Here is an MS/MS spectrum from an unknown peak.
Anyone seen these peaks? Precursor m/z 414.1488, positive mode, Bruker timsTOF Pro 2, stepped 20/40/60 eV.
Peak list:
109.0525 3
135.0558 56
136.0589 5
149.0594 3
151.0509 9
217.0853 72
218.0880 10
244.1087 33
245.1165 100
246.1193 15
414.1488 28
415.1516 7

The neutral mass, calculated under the [M+H]+ assumption, is 414.1488 - 1.0073 = 413.1415 Da.
Formula: C21H23N3O4S, +1.4 ppm, RDBE 12 (one of 158 candidates at 10 ppm).
The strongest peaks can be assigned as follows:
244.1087 C13H14N3O2+, loss of C8H10O2S
135.0558 C7H7N2O+, loss of C14H17NO3S
Suggested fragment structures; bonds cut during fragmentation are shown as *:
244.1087 *C1(c2nc(-c3ccnc(OC)c3)no2)CCCC1
135.0558 *c1noc(C2(*)CCCC2)n1
Pretty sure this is c1c(C)ccc(C)c1S(=O)(=O)C1(c2nc(-c3ccnc(OC)c3)no2)CCCC1 - formula checks out as C21H23N3O4S.
